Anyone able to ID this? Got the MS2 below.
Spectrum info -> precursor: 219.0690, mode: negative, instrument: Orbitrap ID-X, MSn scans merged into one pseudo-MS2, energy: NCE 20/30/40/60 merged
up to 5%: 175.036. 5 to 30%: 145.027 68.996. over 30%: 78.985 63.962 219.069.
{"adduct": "[M-H]-", "formula": "C9H16O4S", "smiles": "CS(=O)(=O)C1CCCC(CC(=O)O)C1"}
